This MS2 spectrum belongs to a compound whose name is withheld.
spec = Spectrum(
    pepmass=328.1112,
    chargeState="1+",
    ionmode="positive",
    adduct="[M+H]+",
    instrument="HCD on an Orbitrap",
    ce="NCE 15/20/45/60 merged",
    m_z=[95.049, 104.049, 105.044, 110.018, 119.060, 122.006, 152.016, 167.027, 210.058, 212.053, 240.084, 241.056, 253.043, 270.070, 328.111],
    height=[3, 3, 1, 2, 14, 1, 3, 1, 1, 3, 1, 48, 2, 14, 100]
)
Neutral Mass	327.1041
Precursor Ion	C17H18N3O2S+
Fragments	270.070 C14H12N3OS+
Formula	C17H17N3O2S
Rdbe	11
Groups	benzene ring; thiophene; pyrimidine
Smiles	CC1(C)Cc2c(sc3nc(-c4ccccc4)n(N)c(=O)c23)CO1
